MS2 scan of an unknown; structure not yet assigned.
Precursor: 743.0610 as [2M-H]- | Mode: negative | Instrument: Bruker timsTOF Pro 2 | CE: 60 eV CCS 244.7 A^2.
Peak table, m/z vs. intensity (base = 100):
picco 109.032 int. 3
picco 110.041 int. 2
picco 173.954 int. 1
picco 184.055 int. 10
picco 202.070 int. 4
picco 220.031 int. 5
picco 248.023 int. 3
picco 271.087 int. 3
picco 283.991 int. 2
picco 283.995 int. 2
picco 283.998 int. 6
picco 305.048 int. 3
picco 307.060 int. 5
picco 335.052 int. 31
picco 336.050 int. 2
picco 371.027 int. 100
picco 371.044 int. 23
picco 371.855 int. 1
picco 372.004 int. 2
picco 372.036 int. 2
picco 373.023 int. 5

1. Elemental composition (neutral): C15H14ClFN2O4S
2. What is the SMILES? O=C(NCCO)c1ccc(Cl)c(S(=O)(=O)Nc2ccc(F)cc2)c1
3. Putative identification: 4-chloro-3-[(4-fluorophenyl)sulfamoyl]-N-(2-hydroxyethyl)benzamide
